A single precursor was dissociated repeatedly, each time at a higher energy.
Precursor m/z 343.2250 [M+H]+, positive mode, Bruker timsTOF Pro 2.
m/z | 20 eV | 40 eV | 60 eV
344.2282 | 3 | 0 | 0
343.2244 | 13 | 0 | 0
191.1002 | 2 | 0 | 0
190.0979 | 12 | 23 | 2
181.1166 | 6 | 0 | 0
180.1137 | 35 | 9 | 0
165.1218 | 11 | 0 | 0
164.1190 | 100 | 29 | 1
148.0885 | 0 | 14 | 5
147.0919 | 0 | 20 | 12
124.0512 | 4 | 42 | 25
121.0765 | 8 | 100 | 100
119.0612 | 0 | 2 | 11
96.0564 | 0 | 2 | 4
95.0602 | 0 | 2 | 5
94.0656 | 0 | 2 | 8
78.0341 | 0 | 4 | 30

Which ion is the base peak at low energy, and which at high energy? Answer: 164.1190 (C9H14N3+) and 121.0765 (C7H9N2+), respectively.
{"fragments": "190.0979 C10H12N3O+; 180.1137 C9H14N3O+; 164.1190 C9H14N3+; 148.0885 C8H10N3+; 147.0919 C9H11N2+; 124.0512 C5H6N3O+; 121.0765 C7H9N2+; 119.0612 C7H7N2+", "formula": "C18H26N6O", "smiles": "CCC(C)n1ncc(NC(=O)N2CCN(c3ccccn3)CC2)c1C"}
